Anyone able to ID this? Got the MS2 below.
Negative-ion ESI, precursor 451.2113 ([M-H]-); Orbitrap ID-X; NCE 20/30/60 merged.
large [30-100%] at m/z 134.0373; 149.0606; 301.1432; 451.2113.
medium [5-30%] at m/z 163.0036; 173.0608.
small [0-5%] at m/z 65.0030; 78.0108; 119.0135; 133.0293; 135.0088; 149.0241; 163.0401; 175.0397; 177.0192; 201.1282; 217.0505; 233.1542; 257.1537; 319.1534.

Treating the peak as [M-H]- leaves a neutral of 451.2113 + 1.0073 = 452.2186 Da.
The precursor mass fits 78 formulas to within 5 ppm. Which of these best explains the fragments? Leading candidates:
C20H29FN6O5 +0.5 ppm, 100%
C21H33N4O5P -0.6 ppm, 100%
C22H33ClN4O4 -1.0 ppm, 100%
C25H34F2O3S -2.4 ppm, 100%
C27H32O6 -2.9 ppm, 100%
Result: C27H32O6 (-2.9 ppm, RDBE 12). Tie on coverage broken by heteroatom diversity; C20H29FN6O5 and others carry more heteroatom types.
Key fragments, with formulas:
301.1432 C18H21O4-, loss of C9H10O2
257.1537 C17H21O2-, loss of C10H10O4
233.1542 C15H21O2-, loss of C12H10O4
201.1282 C14H17O-, loss of C13H14O5
173.0608 C11H9O2-, loss of C16H22O4
163.0036 C8H3O4-, loss of C19H28O2
149.0606 C9H9O2-, loss of C18H22O4
134.0373 C8H6O2-, loss of C19H25O4
Metabolite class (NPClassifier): Shikimates and Phenylpropanoids / Flavonoids / Flavanones
Identified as (2S)-2'-methoxykurarinone (C27H32O6); SMILES: c1(O)ccc(C2CC(=O)c3c(OC)cc(O)c(CC(CC=C(C)C)C(=C)C)c3O2)c(OC)c1
